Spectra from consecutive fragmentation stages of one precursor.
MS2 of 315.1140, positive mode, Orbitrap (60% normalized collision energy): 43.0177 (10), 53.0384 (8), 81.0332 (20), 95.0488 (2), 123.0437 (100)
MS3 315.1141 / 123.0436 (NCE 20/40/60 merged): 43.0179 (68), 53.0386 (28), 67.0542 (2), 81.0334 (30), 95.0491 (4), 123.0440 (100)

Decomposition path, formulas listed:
C17H16FN2O3+, minus C10H9FN2O gives C7H7O2+
Adduct	[M+H]+
Formula	C17H15FN2O3
Smiles	Cc1cc(C(=O)NCc2cc(-c3ccc(F)cc3)on2)c(C)o1
